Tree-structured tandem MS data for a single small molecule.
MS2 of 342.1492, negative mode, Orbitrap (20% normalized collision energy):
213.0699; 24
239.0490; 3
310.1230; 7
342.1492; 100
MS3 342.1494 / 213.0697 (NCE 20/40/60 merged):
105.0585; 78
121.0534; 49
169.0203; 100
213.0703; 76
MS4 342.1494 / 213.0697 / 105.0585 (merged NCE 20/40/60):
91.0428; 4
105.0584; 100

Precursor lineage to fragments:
C15H24N3O4S-, minus C6H11NO2 gives C9H13N2O2S-, minus C2H6NO2S gives C7H7N-
{"adduct": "[M-H]-", "formula": "C15H25N3O4S", "smiles": "COCCCN(C)C(=O)Nc1ccc(S(=O)(=O)N(C)C)c(C)c1"}
